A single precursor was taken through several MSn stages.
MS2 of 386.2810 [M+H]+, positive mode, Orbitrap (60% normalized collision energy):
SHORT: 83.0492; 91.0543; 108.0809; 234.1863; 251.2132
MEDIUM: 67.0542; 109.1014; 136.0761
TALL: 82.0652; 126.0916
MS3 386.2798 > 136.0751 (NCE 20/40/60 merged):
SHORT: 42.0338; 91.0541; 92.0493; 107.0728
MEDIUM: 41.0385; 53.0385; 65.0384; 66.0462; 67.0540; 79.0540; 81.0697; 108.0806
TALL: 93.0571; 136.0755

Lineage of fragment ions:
C23H36N3O2+ -(C15H26N2O)-> C8H10NO+
FORMULA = C23H35N3O2
SMILES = Cc1[nH]c(C(=O)N2CCC(CC(=O)NCCC3=CCCCC3)CC2)c(C)c1C
NAME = N-[2-(CYCLOHEX-1-EN-1-YL)ETHYL]-2-[1-(3,4,5-TRIMETHYL-1H-PYRROLE-2-CARBONYL)PIPERIDIN-4-YL]ACETAMIDE
